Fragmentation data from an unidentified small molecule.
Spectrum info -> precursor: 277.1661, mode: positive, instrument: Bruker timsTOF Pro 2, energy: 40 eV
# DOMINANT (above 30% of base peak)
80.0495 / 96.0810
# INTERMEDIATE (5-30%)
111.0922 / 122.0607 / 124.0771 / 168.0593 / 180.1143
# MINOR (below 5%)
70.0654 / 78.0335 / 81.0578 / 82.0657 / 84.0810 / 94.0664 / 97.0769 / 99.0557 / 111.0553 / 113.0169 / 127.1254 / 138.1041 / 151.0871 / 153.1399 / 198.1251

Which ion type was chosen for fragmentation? [M+H]+. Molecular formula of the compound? C14H20N4O2. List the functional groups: alcohol; tertiary amine; piperidine. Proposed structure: Cc1noc(CC2(O)CCCN(Cc3cc[nH]c3)C2)n1.
